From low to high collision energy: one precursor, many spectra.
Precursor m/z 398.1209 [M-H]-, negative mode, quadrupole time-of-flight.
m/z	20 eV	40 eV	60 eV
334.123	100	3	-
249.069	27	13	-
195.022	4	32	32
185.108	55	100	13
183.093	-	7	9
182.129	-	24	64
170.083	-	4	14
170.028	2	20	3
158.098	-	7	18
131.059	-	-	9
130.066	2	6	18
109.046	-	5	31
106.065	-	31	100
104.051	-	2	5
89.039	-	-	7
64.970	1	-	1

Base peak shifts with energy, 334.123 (C16H20N3O3S-) first, then 106.065 (C7H8N-) at the top of the ramp.
Fragments	334.123 C16H20N3O3S-, 249.069 C12H13N2O2S-, 182.129 C9H16N3O-, 170.028 C7H8NO2S-, 109.046 C7H6F-, 106.065 C7H8N-
Formula	C17H22FN3O5S
Smiles	Cc1cc(C(=O)O)c(F)c(S(=O)(=O)N2CCC3C(C2)NC(=O)N3C(C)C)c1
